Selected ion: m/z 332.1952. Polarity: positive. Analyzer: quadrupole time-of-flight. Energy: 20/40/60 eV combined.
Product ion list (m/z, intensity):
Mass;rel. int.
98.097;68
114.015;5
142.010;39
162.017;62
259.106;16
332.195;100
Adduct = [M+H]+
Neutral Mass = 331.1871
Precursor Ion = C16H25F3N3O+
Fragments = 162.017 C6H3F3NO+; 142.010 C6H2F2NO+; 98.097 C6H12N+
Formula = C16H24F3N3O
Rdbe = 5
Groups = amide; tertiary amine; piperidine; trifluoromethyl
Name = methyl(propan-2-yl)({1-[5-(trifluoromethyl)-1H-pyrrole-3-carbonyl]piperidin-4-yl}methyl)amine
Smiles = CC(C)N(C)CC1CCN(C(=O)c2c[nH]c(C(F)(F)F)c2)CC1
